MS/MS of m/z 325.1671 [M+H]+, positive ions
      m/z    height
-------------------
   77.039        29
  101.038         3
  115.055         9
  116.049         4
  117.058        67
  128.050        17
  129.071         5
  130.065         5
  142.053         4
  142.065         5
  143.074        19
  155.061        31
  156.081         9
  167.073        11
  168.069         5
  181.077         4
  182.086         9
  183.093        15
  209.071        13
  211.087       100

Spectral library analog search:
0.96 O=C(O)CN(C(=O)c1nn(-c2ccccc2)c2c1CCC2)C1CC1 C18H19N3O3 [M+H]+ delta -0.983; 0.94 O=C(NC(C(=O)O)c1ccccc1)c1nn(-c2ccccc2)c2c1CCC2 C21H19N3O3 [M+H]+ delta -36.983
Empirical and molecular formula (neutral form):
C18H20N4O2
From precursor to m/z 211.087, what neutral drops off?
C5H10N2O
SMILES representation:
NC(=O)CC1CN(C(=O)c2nn(-c3ccccc3)c3c2CCC3)C1
Which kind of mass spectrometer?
Bruker timsTOF Pro 2
Energy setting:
60 eV
CCS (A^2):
258.2
